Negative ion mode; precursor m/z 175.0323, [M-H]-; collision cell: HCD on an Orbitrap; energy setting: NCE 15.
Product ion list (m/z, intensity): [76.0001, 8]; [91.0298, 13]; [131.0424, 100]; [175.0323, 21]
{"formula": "C6H6F2N2O2", "precursor_ion": "C6H5F2N2O2-", "neutral_losses": "CO2 (carbon dioxide) to 131.0424", "smiles": "C(F)(F)c1nn(C)cc1C(=O)O", "name": "3-(DIFLUOROMETHYL)-1-METHYL-1H-PYRAZOLE-4-CARBOXYLIC ACID"}
